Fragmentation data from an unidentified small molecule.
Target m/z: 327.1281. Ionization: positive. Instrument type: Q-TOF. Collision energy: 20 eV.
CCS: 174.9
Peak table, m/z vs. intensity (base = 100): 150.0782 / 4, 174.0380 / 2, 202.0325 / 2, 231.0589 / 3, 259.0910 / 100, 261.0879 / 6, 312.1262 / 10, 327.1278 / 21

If [M+H]+ is correct, the neutral compound is 327.1281 - 1.0073 = 326.1208 Da.
Got 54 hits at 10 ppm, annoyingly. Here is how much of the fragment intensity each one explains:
C17H18N4OS +2.1 ppm, 92%
C14H16F2N4O3 +5.4 ppm, 92%
C10H15FN10S +6.8 ppm, 92%
Fragment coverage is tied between C17H18N4OS and C14H16F2N4O3; the assignment is C17H18N4OS (+2.1 ppm, RDBE 11).
Fragments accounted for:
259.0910 C14H15N2OS+, loss of C3H4N2
150.0782 C8H10N2O+, loss of C9H9N2S
Candidate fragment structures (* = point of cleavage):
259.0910 *CCCNC(=O)Cc1csc(-c2ccccc2)n1
Final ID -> O=C(Cc1csc(-c2ccccc2)n1)NCCCn1ccnc1 | C17H18N4OS
